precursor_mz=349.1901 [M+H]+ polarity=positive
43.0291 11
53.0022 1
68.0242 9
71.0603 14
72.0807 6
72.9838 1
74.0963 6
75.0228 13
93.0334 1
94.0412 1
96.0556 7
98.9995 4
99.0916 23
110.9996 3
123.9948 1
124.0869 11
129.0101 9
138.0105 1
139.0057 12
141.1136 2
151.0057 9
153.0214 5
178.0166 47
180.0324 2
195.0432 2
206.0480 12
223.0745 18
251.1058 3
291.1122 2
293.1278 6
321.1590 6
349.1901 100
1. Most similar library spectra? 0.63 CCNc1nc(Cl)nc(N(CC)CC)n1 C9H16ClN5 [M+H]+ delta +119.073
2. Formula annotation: C17H25ClN6
3. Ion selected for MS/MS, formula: C17H26ClN6+
4. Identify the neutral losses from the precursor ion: C2H4 (ethylene) to 321.1590
5. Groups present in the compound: aniline nitrogen; benzene ring; aryl chloride
6. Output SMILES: CCN(CC)c1nc(Nc2ccc(Cl)cc2)nc(N(CC)CC)n1
7. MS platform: Orbitrap ID-X, MSn scans merged into one pseudo-MS2
8. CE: NCE 20/40/60 merged
